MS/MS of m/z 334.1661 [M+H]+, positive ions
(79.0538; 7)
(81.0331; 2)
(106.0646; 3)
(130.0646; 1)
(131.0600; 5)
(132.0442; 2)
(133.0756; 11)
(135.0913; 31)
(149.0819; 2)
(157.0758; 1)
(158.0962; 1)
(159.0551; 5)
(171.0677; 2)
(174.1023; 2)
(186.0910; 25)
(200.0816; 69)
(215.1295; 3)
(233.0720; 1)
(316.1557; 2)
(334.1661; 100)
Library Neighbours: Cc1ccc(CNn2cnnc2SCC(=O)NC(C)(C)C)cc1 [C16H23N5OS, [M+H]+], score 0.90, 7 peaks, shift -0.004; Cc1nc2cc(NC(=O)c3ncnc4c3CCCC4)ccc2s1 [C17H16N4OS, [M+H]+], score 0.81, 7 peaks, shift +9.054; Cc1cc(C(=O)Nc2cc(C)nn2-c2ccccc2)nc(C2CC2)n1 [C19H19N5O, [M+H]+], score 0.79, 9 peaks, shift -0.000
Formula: C19H19N5O
Fragments: 200.0816 C11H10N3O+; 159.0551 C9H7N2O+; 135.0913 C8H11N2+; 133.0756 C8H9N2+; 131.0600 C8H7N2+; 79.0538 C6H7+
Smiles: C1CCc2ncnc(C(=O)Nc3cc(C)nn3-c3ccccc3)c2C1
Instrument: Orbitrap ID-X
Collision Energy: NCE 20/45/60 merged
